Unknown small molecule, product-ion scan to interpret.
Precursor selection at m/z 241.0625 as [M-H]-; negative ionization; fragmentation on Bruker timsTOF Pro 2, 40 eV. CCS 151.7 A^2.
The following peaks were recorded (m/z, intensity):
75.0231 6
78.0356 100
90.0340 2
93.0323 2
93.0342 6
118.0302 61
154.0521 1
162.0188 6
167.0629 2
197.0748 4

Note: [M-H]- assumed; M = 241.0625 + 1.0073 = 242.0698 Da.
Taking C13H10N2O3 from the 23 candidates at 10 ppm (+2.6 ppm error, RDBE 10).
Taking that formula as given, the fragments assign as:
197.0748 C12H9N2O-, loss of carbon dioxide (CO2)
118.0302 C7H4NO-, loss of C6H5NO2
93.0342 C6H5O-, loss of C7H4N2O2
78.0356 C5H4N-, loss of C8H5NO3
75.0231 C6H3-, loss of C7H6N2O3
Hit: 4-(pyridine-4-amido)benzoic acid, C13H10N2O3, O=C(O)c1ccc(NC(=O)c2ccncc2)cc1
